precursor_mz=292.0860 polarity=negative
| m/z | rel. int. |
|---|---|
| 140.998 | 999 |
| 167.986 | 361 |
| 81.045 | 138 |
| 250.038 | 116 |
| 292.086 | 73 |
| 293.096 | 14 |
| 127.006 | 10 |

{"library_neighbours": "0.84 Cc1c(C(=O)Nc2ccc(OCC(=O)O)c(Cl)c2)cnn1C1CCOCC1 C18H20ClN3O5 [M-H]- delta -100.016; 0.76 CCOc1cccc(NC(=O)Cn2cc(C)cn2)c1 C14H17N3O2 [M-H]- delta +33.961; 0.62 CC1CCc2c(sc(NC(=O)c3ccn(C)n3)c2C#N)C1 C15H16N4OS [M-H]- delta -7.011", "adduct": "[M-H]-", "candidate_formulas": "C14H16ClN3O2 (+0.6 ppm), C10H14F3N5S (+3.7 ppm), C12H15ClF3N3 (+8.9 ppm); 37 CHNOPSFCl formulas within 10 ppm", "formula": "C14H16ClN3O2", "neutral_losses": "C3H6 (propene) to 250.038", "smiles": "C(=O)(Nc1ccc(O)c(Cl)c1)c1cnn(C(C)C)c1C", "instrument": "Bruker timsTOF Pro 2", "collision_energy": "40 eV", "ccs": "170.6"}
